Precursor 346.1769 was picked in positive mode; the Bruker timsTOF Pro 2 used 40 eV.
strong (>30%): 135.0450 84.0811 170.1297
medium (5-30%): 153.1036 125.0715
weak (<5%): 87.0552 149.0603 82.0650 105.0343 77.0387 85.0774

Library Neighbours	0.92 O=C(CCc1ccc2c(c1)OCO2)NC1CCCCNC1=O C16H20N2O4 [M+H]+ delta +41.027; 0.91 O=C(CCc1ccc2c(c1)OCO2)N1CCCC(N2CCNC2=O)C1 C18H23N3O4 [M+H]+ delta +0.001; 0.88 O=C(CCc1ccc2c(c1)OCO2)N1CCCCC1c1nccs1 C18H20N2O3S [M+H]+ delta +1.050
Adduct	[M+H]+
Neutral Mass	345.1689
Formula	C18H23N3O4
Fragments	170.1297 C8H16N3O+, 153.1036 C8H13N2O+, 149.0603 C9H9O2+, 135.0450 C8H7O2+, 125.0715 C6H9N2O+, 87.0552 C3H7N2O+, 84.0811 C5H10N+
Diagnostic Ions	135.0450 = methylenedioxybenzyl or methoxybenzoyl, 84.0811 = tetrahydropyridinium (piperidine type)
Smiles	O=C(CCc1ccc2c(c1)OCO2)N1CCC(N2CCNC2=O)CC1
Name	1-{1-[3-(1,3-dioxaindan-5-yl)propanoyl]piperidin-4-yl}imidazolidin-2-one
